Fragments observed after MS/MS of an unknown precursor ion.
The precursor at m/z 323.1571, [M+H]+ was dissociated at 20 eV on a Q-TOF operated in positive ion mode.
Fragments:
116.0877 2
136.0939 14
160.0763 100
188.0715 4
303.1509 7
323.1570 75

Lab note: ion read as [M+H]+, so M = 323.1571 - 1.0073 = 322.1498 Da.
Mass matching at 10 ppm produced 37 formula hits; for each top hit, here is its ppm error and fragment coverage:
C10H20F2N8S -0.5 ppm, 100%
C12H23F5N2S -1.2 ppm, 100%
C17H20F2N2O2 +1.7 ppm, 100%
C7H18F4N8O2 +2.9 ppm, 100%
Equally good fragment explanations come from C17H20F2N2O2 and C10H20F2N8S. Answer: C17H20F2N2O2, with +1.7 ppm error and RDBE 8.
Assign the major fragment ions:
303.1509 C17H20FN2O2+, loss of hydrogen fluoride (FH)
188.0715 C11H10NO2+, loss of C6H11F2N
136.0939 C6H12F2N+, loss of C11H9NO2
The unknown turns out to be N-(4,4-difluorocyclohexyl)-2-(4-methoxy-1H-indol-3-yl)acetamide; its formula is C17H20F2N2O2 and its SMILES is COc1cccc2[nH]cc(CC(=O)NC3CCC(F)(F)CC3)c12.
